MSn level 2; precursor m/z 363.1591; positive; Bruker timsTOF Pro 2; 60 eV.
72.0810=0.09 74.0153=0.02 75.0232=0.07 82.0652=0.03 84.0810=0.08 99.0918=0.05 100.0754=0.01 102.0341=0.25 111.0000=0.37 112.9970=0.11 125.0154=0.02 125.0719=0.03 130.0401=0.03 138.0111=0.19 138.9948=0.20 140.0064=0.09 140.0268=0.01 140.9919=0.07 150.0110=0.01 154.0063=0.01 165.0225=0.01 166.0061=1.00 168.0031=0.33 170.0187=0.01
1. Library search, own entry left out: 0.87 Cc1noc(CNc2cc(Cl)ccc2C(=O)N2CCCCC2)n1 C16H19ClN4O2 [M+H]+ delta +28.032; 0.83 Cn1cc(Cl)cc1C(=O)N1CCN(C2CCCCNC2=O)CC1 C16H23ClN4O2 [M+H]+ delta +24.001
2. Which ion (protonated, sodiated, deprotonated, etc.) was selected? [M+H]+
3. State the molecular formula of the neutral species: C18H23ClN4O2
4. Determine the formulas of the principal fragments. 166.0061 C8H5ClNO+; 138.9948 C7H4ClO+; 138.0111 C7H5ClN+; 111.0000 C6H4Cl+; 102.0341 C7H4N+; 99.0918 C5H11N2+; 75.0232 C6H3+; 72.0810 C4H10N+
5. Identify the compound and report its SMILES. CC(C)Cc1noc(CNc2cc(Cl)ccc2C(=O)N2CCCC2)n1
